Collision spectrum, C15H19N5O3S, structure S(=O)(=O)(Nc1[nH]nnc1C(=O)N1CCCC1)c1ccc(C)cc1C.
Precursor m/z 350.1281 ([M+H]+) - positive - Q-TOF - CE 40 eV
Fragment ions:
77.039:73[C6H5+] 79.055:116 103.055:97[C8H7+] 105.070:999[C8H9+] 111.031:31[C3H3N4O+] 169.033:25[C8H9O2S+]
